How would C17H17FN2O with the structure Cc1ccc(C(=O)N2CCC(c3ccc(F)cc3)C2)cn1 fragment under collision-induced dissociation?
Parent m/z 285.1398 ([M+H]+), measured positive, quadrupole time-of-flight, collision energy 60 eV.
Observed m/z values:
94.066|100;93.058|57;122.061|56;109.046|48;92.050|27;78.035|14;133.046|10;77.040|8
